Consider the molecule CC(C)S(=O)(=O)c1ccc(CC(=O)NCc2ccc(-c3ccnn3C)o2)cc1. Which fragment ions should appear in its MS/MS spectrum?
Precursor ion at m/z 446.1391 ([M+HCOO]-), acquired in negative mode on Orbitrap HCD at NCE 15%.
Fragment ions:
44.9977:7 197.0632:82 400.1326:100[C20H22N3O4S-]
